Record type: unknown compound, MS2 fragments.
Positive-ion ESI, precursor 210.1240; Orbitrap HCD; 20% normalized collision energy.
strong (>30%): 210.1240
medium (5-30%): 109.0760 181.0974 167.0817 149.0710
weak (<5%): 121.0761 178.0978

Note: [M+H]+ assumed; M = 210.1240 - 1.0073 = 209.1167 Da.
Of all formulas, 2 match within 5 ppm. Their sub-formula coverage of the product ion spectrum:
C10H15N3O2 +1.4 ppm, 100%
C7H16FN3O3 -4.0 ppm, 0%
C7H16FN3O3 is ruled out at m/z 149.0710, a fragment that C10H15N3O2 explains as C8H9N2O+.
The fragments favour C10H15N3O2 (+1.4 ppm; RDBE 5).
Annotated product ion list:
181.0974 C9H13N2O2+, loss of CH3N
167.0817 C8H11N2O2+, loss of C2H5N
149.0710 C8H9N2O+, loss of C2H7NO
109.0760 C6H9N2+, loss of C4H7NO2
Bond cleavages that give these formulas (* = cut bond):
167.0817 *C(C(=O)OC)C(*)c1cncn1C
109.0760 *CC(*)c1cncn1C
We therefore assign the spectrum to COC(=O)C1CNCC1c1cncn1C, a compound of formula C10H15N3O2.
Some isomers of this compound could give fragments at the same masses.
